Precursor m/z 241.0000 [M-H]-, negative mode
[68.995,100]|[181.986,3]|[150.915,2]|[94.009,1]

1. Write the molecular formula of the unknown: C7H6ClF3N2O2
2. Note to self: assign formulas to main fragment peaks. 181.986 C5H2ClF3N2-, 68.995 CF3-
3. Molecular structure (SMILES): Cc1c(Cl)c(C(F)(F)F)nn1CC(=O)O
4. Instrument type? Orbitrap ID-X
5. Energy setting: NCE 60%
